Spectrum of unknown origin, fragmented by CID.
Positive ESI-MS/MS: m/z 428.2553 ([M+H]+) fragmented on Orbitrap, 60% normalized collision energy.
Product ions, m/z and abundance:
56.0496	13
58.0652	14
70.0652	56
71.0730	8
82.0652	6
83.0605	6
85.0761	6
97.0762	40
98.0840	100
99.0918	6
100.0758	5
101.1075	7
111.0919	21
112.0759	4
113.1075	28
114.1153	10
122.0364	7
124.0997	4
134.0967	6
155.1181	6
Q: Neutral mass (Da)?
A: 427.2471
Q: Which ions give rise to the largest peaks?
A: 114.1153 C6H14N2+, 113.1075 C6H13N2+, 111.0919 C6H11N2+, 98.0840 C5H10N2+, 97.0762 C5H9N2+, 70.0652 C4H8N+, 58.0652 C3H8N+, 56.0496 C3H6N+
Q: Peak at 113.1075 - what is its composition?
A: C6H13N2+
Q: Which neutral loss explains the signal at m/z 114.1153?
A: C18H20NO4
Q: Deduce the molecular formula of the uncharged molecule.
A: C24H33N3O4
Q: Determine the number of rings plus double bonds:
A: 10
Q: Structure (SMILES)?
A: COc1ccccc1OCC(O)CN1CCN(CC(=O)Nc2c(C)cccc2C)CC1
Q: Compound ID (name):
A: ranolazine
